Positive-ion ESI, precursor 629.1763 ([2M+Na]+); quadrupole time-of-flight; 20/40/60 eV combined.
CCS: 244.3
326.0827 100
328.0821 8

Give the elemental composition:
C16H17NO3S
Fragment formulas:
326.0827 C16H17NNaO3S+
